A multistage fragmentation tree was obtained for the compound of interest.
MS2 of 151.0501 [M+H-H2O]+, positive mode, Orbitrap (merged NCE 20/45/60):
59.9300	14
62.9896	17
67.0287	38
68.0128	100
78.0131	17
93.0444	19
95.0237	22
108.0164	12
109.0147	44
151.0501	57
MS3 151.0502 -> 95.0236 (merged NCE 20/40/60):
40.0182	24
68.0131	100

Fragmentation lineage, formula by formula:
C7H7N2O2+ -(C3H4O)-> C4H3N2O+
What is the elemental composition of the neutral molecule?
C7H8N2O3
Putative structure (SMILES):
O=C(O)c1cc2n(n1)CCCO2
